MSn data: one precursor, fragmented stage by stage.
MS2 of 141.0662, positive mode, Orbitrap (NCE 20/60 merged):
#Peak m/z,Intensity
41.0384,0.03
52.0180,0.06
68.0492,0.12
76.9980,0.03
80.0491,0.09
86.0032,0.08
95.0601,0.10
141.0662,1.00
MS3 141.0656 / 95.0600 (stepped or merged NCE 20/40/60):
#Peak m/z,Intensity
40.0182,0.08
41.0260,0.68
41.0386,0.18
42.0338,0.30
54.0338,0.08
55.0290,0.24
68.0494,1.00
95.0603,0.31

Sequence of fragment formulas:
C6H9N2O2+, minus CH2O2 gives C5H7N2+
adduct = [M+H]+
formula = C6H8N2O2
name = 2-Ethyl-1H-imidazole-4-carboxylic acid
smiles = CCc1ncc(C(=O)O)[nH]1
